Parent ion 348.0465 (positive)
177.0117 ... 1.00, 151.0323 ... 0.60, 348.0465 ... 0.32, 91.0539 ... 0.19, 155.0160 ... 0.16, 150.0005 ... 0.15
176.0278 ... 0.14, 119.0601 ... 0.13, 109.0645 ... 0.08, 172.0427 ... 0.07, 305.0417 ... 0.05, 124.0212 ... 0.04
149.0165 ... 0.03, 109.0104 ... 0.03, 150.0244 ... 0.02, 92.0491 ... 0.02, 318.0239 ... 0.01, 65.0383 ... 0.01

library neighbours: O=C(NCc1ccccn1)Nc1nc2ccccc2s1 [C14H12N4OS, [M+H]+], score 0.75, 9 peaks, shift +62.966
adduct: [M+H]+
candidate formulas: C15H13N3O3S2 (-1.8 ppm), C9H12F3N3O6S (-1.9 ppm), C13H7F2N7OS (-2.5 ppm), C16H14NO4PS (+3.2 ppm); 58 CHNOPSFCl formulas within 5 ppm
formula: C15H13N3O3S2
precursor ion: C15H14N3O3S2+
smiles: Cc1ccc(S(=O)(=O)NC(=O)Nc2nc3ccccc3s2)cc1
instrument: Orbitrap ID-X
collision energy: NCE 20/30/60 merged
